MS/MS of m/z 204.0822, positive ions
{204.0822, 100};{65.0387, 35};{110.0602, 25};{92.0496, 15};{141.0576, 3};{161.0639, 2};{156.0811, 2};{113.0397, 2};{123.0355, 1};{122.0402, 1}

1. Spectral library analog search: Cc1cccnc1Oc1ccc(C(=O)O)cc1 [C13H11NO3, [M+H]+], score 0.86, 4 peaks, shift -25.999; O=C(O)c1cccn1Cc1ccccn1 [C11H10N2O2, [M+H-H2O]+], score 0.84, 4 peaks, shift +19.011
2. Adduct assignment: [M+H]+
3. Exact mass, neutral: 203.0746
4. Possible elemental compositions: C4H12ClF2N5 (0.0 ppm), C12H10FNO (+1.4 ppm), C9H11F2NO2 (-4.2 ppm)
5. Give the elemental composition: C12H10FNO
6. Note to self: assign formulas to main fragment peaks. 110.0602 C6H8NO+, 92.0496 C6H6N+
7. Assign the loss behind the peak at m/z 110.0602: C6H3F
8. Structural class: Hydropyridines
9. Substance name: Fluorofenidone
10. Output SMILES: Cc1ccc(=O)n(-c2cccc(F)c2)c1
11. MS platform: Orbitrap ID-X, MSn scans merged into one pseudo-MS2
12. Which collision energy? merged NCE 15/20/40/60
